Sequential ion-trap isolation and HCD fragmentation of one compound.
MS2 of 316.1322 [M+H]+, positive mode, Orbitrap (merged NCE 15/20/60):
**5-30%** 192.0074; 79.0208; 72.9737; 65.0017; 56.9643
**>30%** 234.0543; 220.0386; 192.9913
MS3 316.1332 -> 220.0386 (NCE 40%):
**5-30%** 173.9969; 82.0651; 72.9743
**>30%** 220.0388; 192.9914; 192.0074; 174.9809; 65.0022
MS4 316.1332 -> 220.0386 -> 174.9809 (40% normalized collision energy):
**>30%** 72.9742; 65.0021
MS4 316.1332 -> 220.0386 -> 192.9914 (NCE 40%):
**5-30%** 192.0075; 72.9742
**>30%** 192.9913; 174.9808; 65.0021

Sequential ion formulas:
C13H22N3O4S+ -(C7H12)-> C6H10N3O4S+ -(C2H7N)-> C4H3N2O4S+
1. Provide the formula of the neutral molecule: C13H21N3O4S
2. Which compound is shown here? methyl 5-[cyclohexyl(ethyl)sulfamoyl]-1H-pyrazole-3-carboxylate
3. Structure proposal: CCN(C1CCCCC1)S(=O)(=O)c1cc(C(=O)OC)n[nH]1
